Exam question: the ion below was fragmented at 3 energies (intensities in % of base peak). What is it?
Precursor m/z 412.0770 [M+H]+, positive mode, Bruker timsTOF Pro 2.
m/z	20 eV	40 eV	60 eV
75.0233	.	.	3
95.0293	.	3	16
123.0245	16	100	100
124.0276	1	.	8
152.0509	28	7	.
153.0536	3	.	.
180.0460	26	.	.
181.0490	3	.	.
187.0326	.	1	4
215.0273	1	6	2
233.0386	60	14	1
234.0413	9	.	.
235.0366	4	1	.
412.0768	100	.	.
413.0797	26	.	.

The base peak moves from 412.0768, C20H15FN3O4S+, at the lowest energy to 123.0245, C7H4FO+, at the highest.
Major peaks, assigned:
180.0460 C9H7FNO2+, 152.0509 C8H7FNO+, 123.0245 C7H4FO+, 95.0293 C6H4F+
Which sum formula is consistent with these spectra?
C20H14FN3O4S
Resolved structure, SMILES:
c12nc(COC(=O)CNC(=O)c3ccccc3F)cc(=O)n1c1ccccc1s2
